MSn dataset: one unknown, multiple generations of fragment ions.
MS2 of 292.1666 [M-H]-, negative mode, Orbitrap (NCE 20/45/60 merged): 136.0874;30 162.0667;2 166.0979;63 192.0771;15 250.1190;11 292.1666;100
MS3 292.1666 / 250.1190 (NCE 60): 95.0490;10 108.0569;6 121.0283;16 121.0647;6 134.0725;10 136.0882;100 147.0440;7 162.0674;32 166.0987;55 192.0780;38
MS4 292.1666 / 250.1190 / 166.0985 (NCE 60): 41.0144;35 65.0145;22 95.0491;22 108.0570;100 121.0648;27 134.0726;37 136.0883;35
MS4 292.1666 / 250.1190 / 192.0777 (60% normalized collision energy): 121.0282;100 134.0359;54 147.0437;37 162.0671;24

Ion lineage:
C15H22N3O3-, minus C3H6 gives C12H16N3O3-, minus C4H4O2 gives C8H12N3O-
C15H22N3O3-, minus C3H6 gives C12H16N3O3-, minus C3H6O gives C9H10N3O2-
Which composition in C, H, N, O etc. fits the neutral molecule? C15H23N3O3
Give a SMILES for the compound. CC1CC(C)C(C(=O)Nc2cc(C3CCCOC3)[nH]n2)O1
